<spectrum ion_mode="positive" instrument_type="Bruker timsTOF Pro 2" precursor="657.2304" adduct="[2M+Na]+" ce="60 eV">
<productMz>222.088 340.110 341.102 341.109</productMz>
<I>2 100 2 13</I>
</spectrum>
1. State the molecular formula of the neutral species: C16H19N3O2S
2. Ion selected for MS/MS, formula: C32H38N6NaO4S2+
